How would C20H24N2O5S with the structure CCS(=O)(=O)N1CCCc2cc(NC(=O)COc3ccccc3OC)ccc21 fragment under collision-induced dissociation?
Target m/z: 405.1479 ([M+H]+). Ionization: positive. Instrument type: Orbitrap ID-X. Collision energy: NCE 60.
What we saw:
79.0538 4 C6H7+
109.0644 6 C7H9O+
121.0278 6 C7H5O2+
122.0357 100 C7H6O2+
125.0592 8 C7H9O2+
130.0646 27 C9H8N+
131.0725 20 C9H9N+
132.0802 4 C9H10N+
137.0592 12 C8H9O2+
144.0803 41 C10H10N+
145.0756 7 C9H9N2+
145.0882 8 C10H11N+
146.0834 9 C9H10N2+
147.0912 39 C9H11N2+
159.0912 51 C10H11N2+
160.0990 34 C10H12N2+
161.1068 25 C10H13N2+
171.0912 4 C11H11N2+
187.0862 90 C11H11N2O+
189.1019 35 C11H13N2O+
